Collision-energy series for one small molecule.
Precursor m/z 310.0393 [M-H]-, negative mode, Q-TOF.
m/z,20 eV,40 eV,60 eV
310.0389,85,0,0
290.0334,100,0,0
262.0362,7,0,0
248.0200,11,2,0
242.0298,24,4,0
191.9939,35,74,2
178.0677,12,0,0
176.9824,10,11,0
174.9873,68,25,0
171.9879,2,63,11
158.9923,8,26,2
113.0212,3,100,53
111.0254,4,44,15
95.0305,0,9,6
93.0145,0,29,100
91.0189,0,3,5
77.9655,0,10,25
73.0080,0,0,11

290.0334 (C11H13FNO3S2-) is most intense at low collision energy but is overtaken by 93.0145 (C6H2F-) at high collision energy.
Fragments	290.0334 C11H13FNO3S2-, 248.0200 C9H8F2NO3S-, 242.0298 C10H9FNO3S-, 191.9939 C6H4F2NO2S-, 176.9824 C6H3F2O2S-, 171.9879 C6H3FNO2S-, 158.9923 C6H4FO2S-, 113.0212 C6H3F2-
Formula	C11H15F2NO3S2
Smiles	CSCC(C)(O)CNS(=O)(=O)c1ccc(F)cc1F
